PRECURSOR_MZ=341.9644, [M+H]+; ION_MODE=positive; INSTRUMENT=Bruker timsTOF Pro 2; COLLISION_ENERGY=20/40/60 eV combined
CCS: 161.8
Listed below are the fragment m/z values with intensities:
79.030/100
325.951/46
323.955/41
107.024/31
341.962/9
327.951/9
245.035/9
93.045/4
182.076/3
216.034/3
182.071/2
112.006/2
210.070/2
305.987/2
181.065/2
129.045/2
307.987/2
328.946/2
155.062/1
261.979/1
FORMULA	C12H9BrClN3O2
SMILES	COc1c(Br)cc(Cl)cc1NC(=O)c1cnccn1
